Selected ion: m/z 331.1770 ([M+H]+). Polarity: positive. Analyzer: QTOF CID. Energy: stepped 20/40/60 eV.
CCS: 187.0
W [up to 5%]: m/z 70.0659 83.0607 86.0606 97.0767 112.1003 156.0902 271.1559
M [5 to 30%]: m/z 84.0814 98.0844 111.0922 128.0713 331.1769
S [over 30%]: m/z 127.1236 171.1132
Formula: C17H22N4O3
Canonical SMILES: Cc1ccc(-c2noc(CN3CCN(CCC(=O)O)CC3)n2)cc1
